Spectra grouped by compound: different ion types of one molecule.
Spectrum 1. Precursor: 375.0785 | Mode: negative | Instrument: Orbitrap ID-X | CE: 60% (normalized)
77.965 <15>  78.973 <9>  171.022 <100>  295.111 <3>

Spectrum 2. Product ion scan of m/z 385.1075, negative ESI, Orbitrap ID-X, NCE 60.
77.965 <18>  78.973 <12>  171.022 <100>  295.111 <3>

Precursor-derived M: 340.1091 from 375.0785 as [M+Cl]-, 340.1093 from 385.1075 as [M+HCOO]-.
Formula	C15H20N2O5S
Fragments	from the [M+HCOO]- precursor, 78.973 HNO2S-; 77.965 NO2S-
Smiles	CC1(C)CC(CCC(=O)Nc2ccc(S(N)(=O)=O)cc2)C(=O)O1
